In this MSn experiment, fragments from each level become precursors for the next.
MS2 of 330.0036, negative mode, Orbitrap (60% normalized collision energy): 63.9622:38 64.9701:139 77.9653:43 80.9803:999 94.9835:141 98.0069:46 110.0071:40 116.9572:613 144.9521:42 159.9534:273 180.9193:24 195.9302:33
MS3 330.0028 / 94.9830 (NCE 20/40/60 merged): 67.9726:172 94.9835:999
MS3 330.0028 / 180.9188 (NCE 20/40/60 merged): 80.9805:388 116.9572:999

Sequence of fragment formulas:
C13H13ClNO3S2-, minus C9H11NO gives C4H2ClO2S2-
{"adduct": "[M-H]-", "formula": "C13H14ClNO3S2", "smiles": "O=S(=O)(NCC(O)Cc1ccccc1)c1ccc(Cl)s1"}
